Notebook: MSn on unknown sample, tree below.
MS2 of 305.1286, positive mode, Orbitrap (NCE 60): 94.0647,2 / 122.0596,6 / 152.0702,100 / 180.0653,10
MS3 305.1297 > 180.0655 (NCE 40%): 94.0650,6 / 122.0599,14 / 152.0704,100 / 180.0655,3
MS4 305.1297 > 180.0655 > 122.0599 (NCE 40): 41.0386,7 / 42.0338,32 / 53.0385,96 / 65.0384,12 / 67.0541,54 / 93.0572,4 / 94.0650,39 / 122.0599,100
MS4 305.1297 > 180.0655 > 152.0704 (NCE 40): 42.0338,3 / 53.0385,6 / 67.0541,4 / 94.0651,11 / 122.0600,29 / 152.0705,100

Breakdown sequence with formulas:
C16H18FN2O3+ -(C7H8FN)-> C9H10NO3+ -(C2H2O2)-> C7H8NO+
C16H18FN2O3+ -(C7H8FN)-> C9H10NO3+ -(CO)-> C8H10NO2+
Which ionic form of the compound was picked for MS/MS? [M+H]+
Top-ranked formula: C16H17FN2O3
Compound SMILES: c1(C)c(OCC(=O)NCc2ccccc2F)c(=O)ccn1C
